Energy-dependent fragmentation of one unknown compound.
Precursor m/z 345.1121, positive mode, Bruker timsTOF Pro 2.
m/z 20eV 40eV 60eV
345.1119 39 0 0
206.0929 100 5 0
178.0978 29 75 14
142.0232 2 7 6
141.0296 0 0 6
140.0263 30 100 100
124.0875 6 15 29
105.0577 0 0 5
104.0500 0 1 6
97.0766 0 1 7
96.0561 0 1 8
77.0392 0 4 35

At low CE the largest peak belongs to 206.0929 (C10H12N3O2+); by high CE, 140.0263 (C7H7ClN+) is largest.
Selected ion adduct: [M+H]+
Formula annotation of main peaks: 206.0929 C10H12N3O2+; 178.0978 C9H12N3O+; 140.0263 C7H7ClN+; 124.0875 C6H10N3+; 77.0392 C6H5+
What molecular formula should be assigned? C17H17ClN4O2
Which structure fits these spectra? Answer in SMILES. O=C1CC(C(=O)N2CCCc3n[nH]cc32)CN1c1ccccc1Cl
